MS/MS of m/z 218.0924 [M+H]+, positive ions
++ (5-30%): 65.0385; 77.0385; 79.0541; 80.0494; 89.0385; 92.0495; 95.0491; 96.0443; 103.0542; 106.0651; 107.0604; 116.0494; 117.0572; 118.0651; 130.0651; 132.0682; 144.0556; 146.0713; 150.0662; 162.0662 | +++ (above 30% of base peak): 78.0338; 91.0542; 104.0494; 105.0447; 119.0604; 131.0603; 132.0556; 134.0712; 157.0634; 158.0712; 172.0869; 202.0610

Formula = C11H11N3O2
Fragments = 202.0610 C10H8N3O2+, 172.0869 C10H10N3+, 158.0712 C9H8N3+, 157.0634 C9H7N3+, 146.0713 C8H8N3+, 144.0556 C8H6N3+, 134.0712 C7H8N3+, 132.0556 C7H6N3+
Smiles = c1c(C2CC2)nc2c(cnn2C)c1C(=O)O
Instrument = Orbitrap ID-X
Collision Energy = NCE 60
